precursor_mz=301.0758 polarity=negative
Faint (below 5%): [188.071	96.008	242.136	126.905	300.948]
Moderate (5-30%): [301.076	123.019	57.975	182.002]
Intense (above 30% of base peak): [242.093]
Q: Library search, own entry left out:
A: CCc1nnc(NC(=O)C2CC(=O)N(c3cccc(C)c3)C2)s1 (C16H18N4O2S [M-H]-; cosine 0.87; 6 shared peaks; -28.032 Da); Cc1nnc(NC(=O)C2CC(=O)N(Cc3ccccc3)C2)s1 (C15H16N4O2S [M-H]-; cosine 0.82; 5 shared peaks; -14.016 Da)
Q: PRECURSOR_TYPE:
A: [M-H]-
Q: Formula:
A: C14H14N4O2S
Q: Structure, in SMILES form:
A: c1cc(N2CC(C(=O)Nc3nncs3)CC2=O)ccc1C
Q: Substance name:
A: 1-(4-methylphenyl)-5-oxo-N-(1,3,4-thiadiazol-2-yl)pyrrolidine-3-carboxamide
Q: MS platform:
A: Orbitrap ID-X
Q: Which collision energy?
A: 30% (normalized)
